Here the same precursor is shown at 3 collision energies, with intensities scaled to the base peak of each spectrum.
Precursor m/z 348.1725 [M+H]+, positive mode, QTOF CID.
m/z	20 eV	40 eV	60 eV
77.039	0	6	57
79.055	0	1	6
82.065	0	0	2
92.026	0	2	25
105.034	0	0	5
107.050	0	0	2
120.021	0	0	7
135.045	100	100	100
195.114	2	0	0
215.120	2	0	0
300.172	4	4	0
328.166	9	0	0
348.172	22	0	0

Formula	C18H22FN3O3
Smiles	C(C)(C)(F)C(=O)N1CCC(c2noc(-c3ccccc3OC)n2)CC1
